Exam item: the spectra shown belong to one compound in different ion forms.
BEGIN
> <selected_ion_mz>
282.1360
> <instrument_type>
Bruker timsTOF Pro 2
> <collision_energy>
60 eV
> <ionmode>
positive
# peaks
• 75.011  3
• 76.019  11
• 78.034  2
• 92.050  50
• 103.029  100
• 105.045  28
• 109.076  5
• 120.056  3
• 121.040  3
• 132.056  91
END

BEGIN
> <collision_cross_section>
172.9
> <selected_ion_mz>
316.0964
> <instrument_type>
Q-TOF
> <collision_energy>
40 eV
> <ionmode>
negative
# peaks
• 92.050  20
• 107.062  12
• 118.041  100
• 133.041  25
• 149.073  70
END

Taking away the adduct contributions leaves 281.1287 from 282.1360 as [M+H]+; 281.1270 from 316.0964 as [M+Cl]-.
Formula: C15H15N5O
Fragments: from the [M+H]+ precursor, 132.056 C7H6N3+; 105.045 C6H5N2+; 103.029 C6H3N2+; 92.050 C6H6N+; 76.019 C5H2N+
Smiles: N#Cc1ccc(NCCC(=O)NCc2ccccn2)nc1
Name: 3-[(5-cyanopyridin-2-yl)amino]-N-[(pyridin-2-yl)methyl]propanamide
